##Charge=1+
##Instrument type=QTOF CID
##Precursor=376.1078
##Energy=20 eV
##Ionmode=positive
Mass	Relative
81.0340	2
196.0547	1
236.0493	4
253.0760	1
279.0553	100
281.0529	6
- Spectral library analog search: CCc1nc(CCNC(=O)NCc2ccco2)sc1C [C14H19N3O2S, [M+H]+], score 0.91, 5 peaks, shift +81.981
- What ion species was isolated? [M+H]+
- Assigned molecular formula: C16H17N5O4S
- Assigned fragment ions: 279.0553 C11H11N4O3S+; 236.0493 C10H10N3O2S+
- Predicted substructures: amide, imide, urea, thioether, furan
- 2D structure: Cc1occc1-c1nnc(SCC(=O)NC(=O)NCc2ccco2)n1C
